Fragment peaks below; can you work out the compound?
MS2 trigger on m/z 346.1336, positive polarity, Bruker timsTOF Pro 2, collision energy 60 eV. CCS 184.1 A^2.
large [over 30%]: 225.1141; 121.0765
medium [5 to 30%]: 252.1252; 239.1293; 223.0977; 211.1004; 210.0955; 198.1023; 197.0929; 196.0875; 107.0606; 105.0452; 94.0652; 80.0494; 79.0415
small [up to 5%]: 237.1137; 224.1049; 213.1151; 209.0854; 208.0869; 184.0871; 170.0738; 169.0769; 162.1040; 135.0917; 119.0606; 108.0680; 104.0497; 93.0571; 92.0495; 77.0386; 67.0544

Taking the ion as [M+H]+, the neutral mass is 346.1336 - 1.0073 = 345.1263 Da.
Candidates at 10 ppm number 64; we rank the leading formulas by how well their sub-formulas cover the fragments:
C16H19N5O2S +1.1 ppm, 89%
C11H14F3N9O -2.9 ppm, 86%
C14H13F2N9 +0.4 ppm, 84%
C11H19F4N5OS +4.9 ppm, 82%
Same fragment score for C16H19N5O2S and C11H14F3N9O; reported formula C16H19N5O2S (error +1.1 ppm, RDBE 10).
Peak-by-peak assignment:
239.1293 C14H15N4+, loss of C2H5NO2S
225.1141 C13H13N4+, loss of C3H7NO2S
211.1004 C9H15N4S+, loss of C7H5NO2
196.0875 C12H10N3+, loss of C4H10N2O2S
121.0765 C7H9N2+, loss of C9H11N3O2S
What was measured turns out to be CS(=O)(=O)NC1CN(c2nc(-c3cccnc3)nc3c2CCC3)C1, i.e. C16H19N5O2S.
